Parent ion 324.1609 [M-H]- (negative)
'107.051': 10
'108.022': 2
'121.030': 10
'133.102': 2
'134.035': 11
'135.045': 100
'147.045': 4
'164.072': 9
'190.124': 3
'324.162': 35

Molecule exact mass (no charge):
325.1678
Molecular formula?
C20H23NO3
What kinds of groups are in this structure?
amide; phenol; benzene ring
Q: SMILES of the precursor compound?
CCCC(C(=O)N1CCOc2ccc(O)cc2C1)c1ccccc1
Name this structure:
1-(7-hydroxy-2,3,4,5-tetrahydro-1,4-benzoxazepin-4-yl)-2-phenylpentan-1-one
Instrument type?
Bruker timsTOF Pro 2
Collision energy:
stepped 20/40/60 eV
Collision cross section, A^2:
182.3
